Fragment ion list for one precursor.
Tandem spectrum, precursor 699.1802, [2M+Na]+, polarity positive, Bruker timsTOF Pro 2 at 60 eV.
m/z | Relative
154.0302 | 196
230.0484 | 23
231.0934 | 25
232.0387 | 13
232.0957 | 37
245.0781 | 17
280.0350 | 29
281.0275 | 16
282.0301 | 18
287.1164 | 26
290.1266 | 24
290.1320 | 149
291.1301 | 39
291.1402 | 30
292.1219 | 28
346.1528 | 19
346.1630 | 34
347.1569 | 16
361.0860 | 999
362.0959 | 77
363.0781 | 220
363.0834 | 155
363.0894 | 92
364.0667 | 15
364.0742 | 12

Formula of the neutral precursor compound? C15H19ClN4OS. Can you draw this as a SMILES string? c1ccc(-c2nnc(SCC(=O)NCCC)n2CC)cc1Cl.
